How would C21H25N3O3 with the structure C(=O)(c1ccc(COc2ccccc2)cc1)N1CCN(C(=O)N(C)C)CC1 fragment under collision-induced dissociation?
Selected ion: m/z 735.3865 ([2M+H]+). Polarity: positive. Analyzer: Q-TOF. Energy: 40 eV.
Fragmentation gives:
# tall (> 30 %)
211.0760 [C14H11O2+]; 368.1982 [C21H26N3O3+]
# medium (5–30 %)
323.1380 [C19H19N2O3+]
# short (≤ 5 %)
72.0441 [C3H6NO+]; 203.1170 [C12H15N2O+]
Ion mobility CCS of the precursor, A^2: 275.2
